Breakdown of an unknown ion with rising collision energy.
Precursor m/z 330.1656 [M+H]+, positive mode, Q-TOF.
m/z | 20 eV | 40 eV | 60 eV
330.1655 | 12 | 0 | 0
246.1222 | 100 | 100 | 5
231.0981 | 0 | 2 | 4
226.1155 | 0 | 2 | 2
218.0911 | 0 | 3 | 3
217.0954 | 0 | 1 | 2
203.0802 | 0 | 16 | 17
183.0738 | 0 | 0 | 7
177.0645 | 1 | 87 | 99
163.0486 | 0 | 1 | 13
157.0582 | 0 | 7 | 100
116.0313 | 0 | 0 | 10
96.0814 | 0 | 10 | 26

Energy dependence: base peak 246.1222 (C11H15F3N3+) at low CE -> 157.0582 (C7H7F2N2+) at high CE.
1. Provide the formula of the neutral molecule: C13H18F3N7
2. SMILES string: C1CCN(Cc2nnnn2C)CC1c1nc(C(F)(F)F)cn1C
